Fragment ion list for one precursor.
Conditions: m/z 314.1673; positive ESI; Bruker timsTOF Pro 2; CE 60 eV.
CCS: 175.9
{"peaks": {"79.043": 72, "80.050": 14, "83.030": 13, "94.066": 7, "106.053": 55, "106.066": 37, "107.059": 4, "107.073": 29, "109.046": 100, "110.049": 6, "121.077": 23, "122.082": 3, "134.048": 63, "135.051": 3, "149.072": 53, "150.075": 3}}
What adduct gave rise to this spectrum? [M+H]+
Which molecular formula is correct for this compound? C18H20FN3O
Annotated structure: C1CC1N(Cc1ccccc1F)C(=O)NC(C)c1ccncc1
